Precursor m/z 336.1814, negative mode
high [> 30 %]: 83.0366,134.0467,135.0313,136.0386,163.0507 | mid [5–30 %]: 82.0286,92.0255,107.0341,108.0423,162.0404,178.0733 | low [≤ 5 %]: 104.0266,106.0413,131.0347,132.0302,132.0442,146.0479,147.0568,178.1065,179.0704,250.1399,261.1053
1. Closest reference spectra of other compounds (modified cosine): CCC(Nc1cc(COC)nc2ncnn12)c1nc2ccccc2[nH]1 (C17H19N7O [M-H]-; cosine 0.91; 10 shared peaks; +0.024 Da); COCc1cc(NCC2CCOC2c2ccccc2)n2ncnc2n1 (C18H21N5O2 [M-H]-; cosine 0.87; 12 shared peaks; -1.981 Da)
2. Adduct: [M-H]-
3. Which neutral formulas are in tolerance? C19H28FNOS (+3.3 ppm), C11H24FN7O4 (+3.8 ppm), C11H24F5N5O (-4.2 ppm), C19H23N5O (-4.7 ppm); 22 CHNOPSFCl formulas within 10 ppm
4. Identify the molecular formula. C19H23N5O
5. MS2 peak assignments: 178.0733 C7H8N5O-, 163.0507 C6H5N5O-, 162.0404 C6H4N5O-, 134.0467 C5H4N5-, 132.0302 C5H2N5-, 104.0266 C5H2N3-
6. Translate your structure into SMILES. O(C)Cc1cc(NC2c3ccccc3CCCC2C)n2ncnc2n1
7. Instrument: Bruker timsTOF Pro 2
8. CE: 60 eV
9. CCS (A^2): 186.4
